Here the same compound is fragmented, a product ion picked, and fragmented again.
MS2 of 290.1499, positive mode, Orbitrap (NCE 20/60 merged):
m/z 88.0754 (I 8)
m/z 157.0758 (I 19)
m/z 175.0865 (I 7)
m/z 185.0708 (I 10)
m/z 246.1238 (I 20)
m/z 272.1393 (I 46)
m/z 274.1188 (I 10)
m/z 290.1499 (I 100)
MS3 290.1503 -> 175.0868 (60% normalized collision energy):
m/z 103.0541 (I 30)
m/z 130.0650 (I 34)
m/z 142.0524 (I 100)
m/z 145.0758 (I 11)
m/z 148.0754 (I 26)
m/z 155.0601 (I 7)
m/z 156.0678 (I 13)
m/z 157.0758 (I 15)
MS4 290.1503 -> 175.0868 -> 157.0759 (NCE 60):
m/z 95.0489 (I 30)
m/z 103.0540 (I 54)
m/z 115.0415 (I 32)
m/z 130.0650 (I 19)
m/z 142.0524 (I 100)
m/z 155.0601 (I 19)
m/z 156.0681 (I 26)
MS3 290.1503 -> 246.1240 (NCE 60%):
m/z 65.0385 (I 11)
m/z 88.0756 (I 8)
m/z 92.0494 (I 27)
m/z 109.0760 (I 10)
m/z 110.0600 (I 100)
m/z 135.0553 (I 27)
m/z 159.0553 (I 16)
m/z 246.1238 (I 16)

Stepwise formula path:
C15H20N3O3+ -(C5H9NO2)-> C10H11N2O+ -(H2O)-> C10H9N2+
C15H20N3O3+ -(C2H4O)-> C13H16N3O2+
1. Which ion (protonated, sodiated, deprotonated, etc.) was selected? [M+H]+
2. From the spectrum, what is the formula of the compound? C15H19N3O3
3. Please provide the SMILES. Cc1cc(C(C)O)c2nc(N3CCOCC3)cc(=O)n2c1
